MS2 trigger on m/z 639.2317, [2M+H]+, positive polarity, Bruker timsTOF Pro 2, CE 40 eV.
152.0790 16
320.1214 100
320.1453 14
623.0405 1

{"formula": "C16H15F2N3O2", "precursor_ion": "C32H31F4N6O4+", "rdbe": "10"}
